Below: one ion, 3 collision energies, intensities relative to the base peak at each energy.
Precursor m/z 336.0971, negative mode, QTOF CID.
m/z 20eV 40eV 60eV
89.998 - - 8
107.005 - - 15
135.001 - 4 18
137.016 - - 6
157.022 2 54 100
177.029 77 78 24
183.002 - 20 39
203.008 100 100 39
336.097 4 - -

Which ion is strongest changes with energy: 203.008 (C7H2F3N2O2-) at the low end, 157.022 (C6H3F2N2O-) at the high end.
Question: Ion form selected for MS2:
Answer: [M-H]-
Question: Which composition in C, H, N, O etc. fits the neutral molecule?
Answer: C16H14F3N3O2
Question: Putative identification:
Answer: 3-({bicyclo[4.2.0]octa-1,3,5-trien-7-yl}methyl)-1-[2-oxo-5-(trifluoromethyl)-1,2-dihydropyridin-3-yl]urea
Question: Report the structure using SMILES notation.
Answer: O=C(NCC1Cc2ccccc21)Nc1cc(C(F)(F)F)c[nH]c1=O
